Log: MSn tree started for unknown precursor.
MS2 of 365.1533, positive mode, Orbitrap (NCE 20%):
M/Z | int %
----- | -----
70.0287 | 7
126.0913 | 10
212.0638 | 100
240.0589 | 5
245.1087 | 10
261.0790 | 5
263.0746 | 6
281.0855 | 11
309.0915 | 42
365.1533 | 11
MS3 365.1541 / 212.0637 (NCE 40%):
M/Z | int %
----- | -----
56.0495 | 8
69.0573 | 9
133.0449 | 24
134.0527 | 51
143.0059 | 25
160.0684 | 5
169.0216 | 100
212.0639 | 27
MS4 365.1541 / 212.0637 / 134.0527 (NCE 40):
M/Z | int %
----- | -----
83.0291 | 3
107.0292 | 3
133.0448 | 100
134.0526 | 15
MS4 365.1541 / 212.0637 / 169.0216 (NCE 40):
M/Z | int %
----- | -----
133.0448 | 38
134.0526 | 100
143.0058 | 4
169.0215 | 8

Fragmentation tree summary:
C18H23ClFN4O+, minus C7H11N3O gives C11H12ClFN+, minus C2H5ClN gives C9H7F+
C18H23ClFN4O+, minus C7H11N3O gives C11H12ClFN+, minus C2H5N gives C9H7ClF+
{"adduct": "[M+H]+", "formula": "C18H22ClFN4O", "smiles": "CC(C)(C)n1cc(C(=O)N2CCCC2Cc2c(F)cccc2Cl)nn1"}
